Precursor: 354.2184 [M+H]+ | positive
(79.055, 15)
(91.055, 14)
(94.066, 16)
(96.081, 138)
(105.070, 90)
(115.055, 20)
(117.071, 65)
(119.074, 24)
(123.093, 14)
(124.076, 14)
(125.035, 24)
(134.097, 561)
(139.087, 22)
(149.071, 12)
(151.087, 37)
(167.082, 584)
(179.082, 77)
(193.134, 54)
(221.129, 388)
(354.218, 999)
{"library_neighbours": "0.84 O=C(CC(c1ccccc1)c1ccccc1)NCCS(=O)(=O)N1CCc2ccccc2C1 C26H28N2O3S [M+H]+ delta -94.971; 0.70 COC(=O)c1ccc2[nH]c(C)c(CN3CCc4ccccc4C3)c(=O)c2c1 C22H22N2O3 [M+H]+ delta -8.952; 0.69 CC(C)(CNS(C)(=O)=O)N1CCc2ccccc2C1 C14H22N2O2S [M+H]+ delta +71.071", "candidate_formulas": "C21H27N3O2 (+2.3 ppm), C13H31N5O4S (+4.1 ppm), C15H29F2N3O4 (-4.2 ppm); 31 CHNOPSFCl formulas within 10 ppm", "formula": "C21H27N3O2", "smiles": "CC(C)(CN1C(=O)N2CCCC3CC32C1=O)N1CCc2ccccc2C1", "instrument": "Bruker timsTOF Pro 2", "collision_energy": "stepped 20/40/60 eV", "ccs": "185.2"}
